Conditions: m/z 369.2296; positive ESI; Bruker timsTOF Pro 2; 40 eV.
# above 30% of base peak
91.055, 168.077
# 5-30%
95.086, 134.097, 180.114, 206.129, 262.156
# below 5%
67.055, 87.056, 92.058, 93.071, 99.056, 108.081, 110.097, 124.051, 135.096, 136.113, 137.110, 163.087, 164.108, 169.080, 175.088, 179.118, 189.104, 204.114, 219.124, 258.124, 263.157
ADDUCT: [M+H]+
NEUTRAL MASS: 368.2212
FORMULA: C21H28N4O2
SMILES: CCc1nc(C(=O)N2CCN(Cc3ccccc3)C3(CCCCC3)C2)no1
NAME: 1-benzyl-4-(5-ethyl-1,2,4-oxadiazole-3-carbonyl)-1,4-diazaspiro[5.5]undecane
